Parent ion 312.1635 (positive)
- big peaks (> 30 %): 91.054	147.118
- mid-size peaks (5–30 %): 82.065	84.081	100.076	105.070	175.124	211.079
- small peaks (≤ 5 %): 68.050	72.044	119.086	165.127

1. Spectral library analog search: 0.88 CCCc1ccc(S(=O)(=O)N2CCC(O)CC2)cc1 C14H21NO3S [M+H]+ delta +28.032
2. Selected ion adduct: [M+H]+
3. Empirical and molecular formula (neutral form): C16H25NO3S
4. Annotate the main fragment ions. 211.079 C11H15O2S+, 147.118 C11H15+, 105.070 C8H9+, 100.076 C5H10NO+, 91.054 C7H7+, 84.081 C5H10N+, 82.065 C5H8N+
5. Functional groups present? alcohol; sulfonamide; benzene ring; piperidine
6. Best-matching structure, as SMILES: CC(C)CCc1ccc(S(=O)(=O)N2CCC(O)CC2)cc1
7. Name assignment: 1-[4-(3-methylbutyl)benzenesulfonyl]piperidin-4-ol
8. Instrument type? Bruker timsTOF Pro 2
9. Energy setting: 40 eV
10. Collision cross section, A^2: 178.5
